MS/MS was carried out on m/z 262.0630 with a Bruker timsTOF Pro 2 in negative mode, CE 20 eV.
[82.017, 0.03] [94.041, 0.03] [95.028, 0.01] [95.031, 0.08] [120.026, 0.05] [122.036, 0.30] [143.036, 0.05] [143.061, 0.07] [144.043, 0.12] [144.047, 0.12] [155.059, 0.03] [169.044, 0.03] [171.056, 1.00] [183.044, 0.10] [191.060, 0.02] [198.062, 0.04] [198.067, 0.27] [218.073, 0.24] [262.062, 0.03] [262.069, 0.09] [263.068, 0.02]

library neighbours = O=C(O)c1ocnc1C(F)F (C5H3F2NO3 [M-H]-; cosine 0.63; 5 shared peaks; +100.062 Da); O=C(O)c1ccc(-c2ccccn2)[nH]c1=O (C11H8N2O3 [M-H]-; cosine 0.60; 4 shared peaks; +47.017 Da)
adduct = [M-H]-
neutral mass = 263.0706
candidate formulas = C9H14ClF4NO (+1.0 ppm), C12H10FN3O3 (-1.3 ppm), C13H14NO3P (-3.2 ppm), C7H13N5O4S (+5.5 ppm), C6H12F3N3O5 (-10.0 ppm); 28 CHNOPSFCl formulas within 10 ppm
formula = C12H10FN3O3
precursor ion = C12H9FN3O3-
fragments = 218.073 C11H9FN3O-; 198.067 C11H8N3O-; 171.056 C10H7N2O-; 122.036 C5H4N3O-; 120.026 C7H3FN-; 95.031 C6H4F-
groups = carboxylic acid; amide; benzene ring; pyrazole; aryl fluoride
smiles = c1c(NC(=O)c2ccccc2F)cnn1CC(=O)O
